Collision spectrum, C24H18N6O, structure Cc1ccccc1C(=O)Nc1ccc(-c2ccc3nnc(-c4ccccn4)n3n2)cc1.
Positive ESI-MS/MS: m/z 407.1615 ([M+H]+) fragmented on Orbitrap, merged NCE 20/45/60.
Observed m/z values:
strong (>30%): 119.0488 407.1613
medium (5-30%): 91.0539 109.0645 290.1040 389.1508
weak (<5%): 65.0383 259.0978
